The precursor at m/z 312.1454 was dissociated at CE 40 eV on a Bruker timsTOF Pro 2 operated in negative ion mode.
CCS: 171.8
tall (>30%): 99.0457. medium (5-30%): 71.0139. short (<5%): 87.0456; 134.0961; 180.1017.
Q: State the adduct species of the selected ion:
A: [M-H]-
Q: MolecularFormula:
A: C15H23NO6
Q: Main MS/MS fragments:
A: 134.0961 C9H12N-; 99.0457 C5H7O2-; 71.0139 C3H3O2-
Q: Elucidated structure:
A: O=C(OC1CCOC1)N1CCCC(O)(C2(C(=O)O)CCC2)C1
